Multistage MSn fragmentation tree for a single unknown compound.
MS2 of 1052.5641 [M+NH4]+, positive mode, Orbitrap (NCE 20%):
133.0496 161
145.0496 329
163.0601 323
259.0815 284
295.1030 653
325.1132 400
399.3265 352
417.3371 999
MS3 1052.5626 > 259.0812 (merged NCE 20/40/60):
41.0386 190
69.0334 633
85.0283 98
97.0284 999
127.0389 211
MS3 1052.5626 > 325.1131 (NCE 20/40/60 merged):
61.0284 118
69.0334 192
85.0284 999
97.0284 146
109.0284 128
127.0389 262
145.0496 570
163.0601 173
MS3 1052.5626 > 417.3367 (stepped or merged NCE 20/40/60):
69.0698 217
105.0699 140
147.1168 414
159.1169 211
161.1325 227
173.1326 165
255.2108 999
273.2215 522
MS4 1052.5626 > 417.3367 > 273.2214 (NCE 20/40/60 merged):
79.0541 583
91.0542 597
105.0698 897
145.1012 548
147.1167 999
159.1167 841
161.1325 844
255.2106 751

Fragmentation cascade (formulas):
C50H86NO22+ -(C23H41NO19)-> C27H45O3+ -(C8H16O2)-> C19H29O+
1. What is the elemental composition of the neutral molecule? C50H82O22
2. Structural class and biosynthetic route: Terpenoids; Steroids
3. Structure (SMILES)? CC1CCC2(OC1)OC1CC3C4CCC5CC(OC6OC(CO)C(OC7OC(COC8OCC(O)C(O)C8O)C(OC8OC(CO)C(O)C(O)C8O)C(O)C7O)C(O)C6O)CCC5(C)C4CCC3(C)C1C2C
